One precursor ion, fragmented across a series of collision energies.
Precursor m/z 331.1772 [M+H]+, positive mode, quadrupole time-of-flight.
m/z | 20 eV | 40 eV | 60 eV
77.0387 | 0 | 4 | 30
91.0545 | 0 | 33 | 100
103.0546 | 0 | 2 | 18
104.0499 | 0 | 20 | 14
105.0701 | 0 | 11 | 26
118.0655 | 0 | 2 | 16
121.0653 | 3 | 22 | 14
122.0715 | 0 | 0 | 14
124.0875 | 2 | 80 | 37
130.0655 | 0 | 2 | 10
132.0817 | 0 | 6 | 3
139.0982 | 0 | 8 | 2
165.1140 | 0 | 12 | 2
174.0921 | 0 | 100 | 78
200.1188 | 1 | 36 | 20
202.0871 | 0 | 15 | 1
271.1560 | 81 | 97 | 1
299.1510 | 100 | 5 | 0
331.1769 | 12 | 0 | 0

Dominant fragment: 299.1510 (C16H19N4O2+) at low energy, 91.0545 (C7H7+) at high energy.
fragments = 299.1510 C16H19N4O2+; 271.1560 C15H19N4O+; 202.0871 C12H12NO2+; 174.0921 C11H12NO+; 165.1140 C8H13N4+; 124.0875 C6H10N3+; 122.0715 C6H8N3+; 121.0653 C8H9O+
formula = C17H22N4O3
smiles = CCc1n[nH]c(C2CN(C(=O)C(OC)c3ccccc3)CCO2)n1
